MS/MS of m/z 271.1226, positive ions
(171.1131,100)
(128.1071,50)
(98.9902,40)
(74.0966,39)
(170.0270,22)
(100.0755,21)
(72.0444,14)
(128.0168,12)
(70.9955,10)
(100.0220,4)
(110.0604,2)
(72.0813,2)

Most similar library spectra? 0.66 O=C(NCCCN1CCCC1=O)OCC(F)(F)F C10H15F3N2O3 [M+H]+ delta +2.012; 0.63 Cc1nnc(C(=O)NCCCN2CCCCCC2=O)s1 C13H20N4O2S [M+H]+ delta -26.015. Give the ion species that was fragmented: [M+H]+. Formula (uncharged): C11H18N4O2S. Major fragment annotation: 171.1131 C8H15N2O2+, 128.1071 C7H14NO+, 74.0966 C4H12N+. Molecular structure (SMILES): s1nnc(C)c1C(=O)NCCC(=O)N(CC)CC. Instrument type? Bruker timsTOF Pro 2. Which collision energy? stepped 20/40/60 eV. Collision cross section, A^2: 164.4.
